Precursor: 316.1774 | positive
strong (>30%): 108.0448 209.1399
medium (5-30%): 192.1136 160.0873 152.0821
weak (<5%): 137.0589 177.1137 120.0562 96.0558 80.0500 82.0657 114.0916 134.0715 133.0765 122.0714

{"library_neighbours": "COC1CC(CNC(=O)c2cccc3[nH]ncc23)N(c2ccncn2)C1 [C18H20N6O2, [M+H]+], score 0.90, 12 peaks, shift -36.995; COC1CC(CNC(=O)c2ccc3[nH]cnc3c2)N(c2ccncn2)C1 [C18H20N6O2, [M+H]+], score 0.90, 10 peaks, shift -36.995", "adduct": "[M+H]+", "formula": "C16H21N5O2", "fragments": "209.1399 C10H17N4O+, 192.1136 C10H14N3O+, 160.0873 C9H10N3+, 152.0821 C7H10N3O+, 108.0448 C6H6NO+", "smiles": "COC1CC(CNC(=O)c2cc[nH]c2C)N(c2ccncn2)C1", "instrument": "Bruker timsTOF Pro 2", "collision_energy": "40 eV", "ccs": "179.4"}
